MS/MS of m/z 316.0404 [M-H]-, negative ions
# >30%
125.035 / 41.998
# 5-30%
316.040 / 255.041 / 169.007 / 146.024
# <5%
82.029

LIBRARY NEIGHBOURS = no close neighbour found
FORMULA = C14H11N3O4S
FRAGMENTS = 169.007 C6H5N2O2S-; 125.035 C5H5N2O2-; 41.998 CNO-
DIAGNOSTIC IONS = 41.998 = cyanate
SMILES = O=C1c2ccccc2C(=O)N1CSCc1cc(=O)[nH]c(=O)[nH]1
INSTRUMENT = Orbitrap ID-X
COLLISION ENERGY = merged NCE 15/20/60
